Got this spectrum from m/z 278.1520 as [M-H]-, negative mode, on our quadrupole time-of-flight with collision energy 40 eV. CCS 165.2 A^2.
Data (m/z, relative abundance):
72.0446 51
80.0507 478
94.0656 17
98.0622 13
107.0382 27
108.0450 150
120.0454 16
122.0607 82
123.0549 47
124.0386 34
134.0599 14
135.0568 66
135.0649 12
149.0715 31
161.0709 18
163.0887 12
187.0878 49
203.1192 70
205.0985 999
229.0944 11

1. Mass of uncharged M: 279.1583
2. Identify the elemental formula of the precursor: C14H20N3O3-
3. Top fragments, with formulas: 205.0985 C11H13N2O2-; 203.1192 C12H15N2O-; 187.0878 C11H11N2O-; 135.0568 C7H7N2O-; 122.0607 C7H8NO-; 108.0450 C6H6NO-; 80.0507 C5H6N-; 72.0446 C3H6NO-
4. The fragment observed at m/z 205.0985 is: C11H13N2O2-
5. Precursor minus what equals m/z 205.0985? C3H7NO
6. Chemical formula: C14H21N3O3
7. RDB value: 6
8. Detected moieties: amide; alcohol; piperidine
9. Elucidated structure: CNC(=O)CC1(O)CCCN(C(=O)c2[nH]ccc2C)C1
